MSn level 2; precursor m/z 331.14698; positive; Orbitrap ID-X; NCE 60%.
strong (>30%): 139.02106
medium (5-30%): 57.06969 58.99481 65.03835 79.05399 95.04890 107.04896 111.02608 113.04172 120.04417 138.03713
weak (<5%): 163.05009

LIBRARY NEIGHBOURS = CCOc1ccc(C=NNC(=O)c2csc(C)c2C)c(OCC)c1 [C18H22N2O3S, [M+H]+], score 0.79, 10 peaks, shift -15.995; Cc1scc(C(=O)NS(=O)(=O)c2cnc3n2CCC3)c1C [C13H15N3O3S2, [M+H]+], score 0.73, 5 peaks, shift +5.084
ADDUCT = [M+H]+
NEUTRAL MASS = 330.1402
CANDIDATE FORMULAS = C13H23ClN6S (+1.1 ppm), C18H22N2O2S (-1.5 ppm), C16H16F2N6 (-2.3 ppm), C13H22F4N2OS (+2.4 ppm); 29 CHNOPSFCl formulas within 5 ppm
FORMULA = C18H22N2O2S
FRAGMENTS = 139.02106 C7H7OS+; 113.04172 C6H9S+; 57.06969 C4H9+
SMILES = Cc1c(C(=O)NN=Cc2cccc(OCCCC)c2)csc1C
NAME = N'-(3-butoxybenzylidene)-4,5-dimethyl-3-thiophenecarbohydrazide
